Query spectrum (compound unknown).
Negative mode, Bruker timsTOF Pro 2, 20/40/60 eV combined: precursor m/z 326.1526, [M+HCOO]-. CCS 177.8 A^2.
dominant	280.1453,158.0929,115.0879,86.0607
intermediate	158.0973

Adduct [M+HCOO]- -> M = 326.1526 - 44.9982 = 281.1544 Da
We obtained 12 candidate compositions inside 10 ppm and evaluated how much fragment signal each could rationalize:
C7H20FN9S -0.9 ppm, 100%
C14H20FN3O2 +1.6 ppm, 100%
C9H21ClFN7 +4.6 ppm, 100%
C17H19N3O +5.6 ppm, 100%
C7H17F2N9O +7.1 ppm, 100%
Both C14H20FN3O2 and C17H19N3O account for the product ions equally. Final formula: C14H20FN3O2 (+1.6 ppm, RDBE 6).
Explained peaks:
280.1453 C14H19FN3O2-, loss of formic acid from the adduct (CH2O2)
158.0929 C6H12N3O2-, loss of C9H9FO2
115.0879 C5H11N2O-, loss of C10H10FNO3
86.0607 C4H8NO-, loss of C11H13FN2O3
Each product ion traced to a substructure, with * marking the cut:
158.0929 *NC(=O)NCC(C)(C)C(N)=O
115.0879 *NCC(C)(C)C(N)=O
86.0607 *C(C)(C)C(N)=O
Compound: CC(C)(CNC(=O)NCCc1cccc(F)c1)C(N)=O; Formula: C14H20FN3O2
